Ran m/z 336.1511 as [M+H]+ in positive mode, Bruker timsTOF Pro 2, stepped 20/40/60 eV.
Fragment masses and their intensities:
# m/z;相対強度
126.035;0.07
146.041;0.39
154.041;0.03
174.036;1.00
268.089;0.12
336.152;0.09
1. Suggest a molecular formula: C20H18FN3O
2. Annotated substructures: amide; benzene ring; pyridine; aryl fluoride
3. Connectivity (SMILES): c1cnc2c(C(=O)N(c3ccccn3)C3CCCC3)cc(F)cc2c1
